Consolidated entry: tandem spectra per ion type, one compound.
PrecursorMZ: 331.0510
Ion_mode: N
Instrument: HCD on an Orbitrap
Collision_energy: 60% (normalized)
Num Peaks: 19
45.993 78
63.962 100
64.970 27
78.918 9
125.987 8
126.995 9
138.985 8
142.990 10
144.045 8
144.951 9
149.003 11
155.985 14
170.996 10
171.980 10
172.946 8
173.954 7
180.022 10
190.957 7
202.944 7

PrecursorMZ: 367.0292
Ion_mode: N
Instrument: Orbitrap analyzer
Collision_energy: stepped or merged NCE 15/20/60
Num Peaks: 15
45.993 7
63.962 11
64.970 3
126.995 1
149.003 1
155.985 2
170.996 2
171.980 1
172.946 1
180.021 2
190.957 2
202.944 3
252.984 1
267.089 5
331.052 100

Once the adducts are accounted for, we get 332.0583 from 331.0510 as [M-H]-, 332.0598 from 367.0292 as [M+Cl]-.
Formula	C13H17ClN2O4S
Fragments	from the [M+Cl]- precursor, 331.052 C13H16ClN2O4S-, 64.970 HO2S-, 63.962 O2S-, 45.993 NO2-
Smiles	CC1CCC(NS(=O)(=O)c2ccc(Cl)c([N+](=O)[O-])c2)CC1
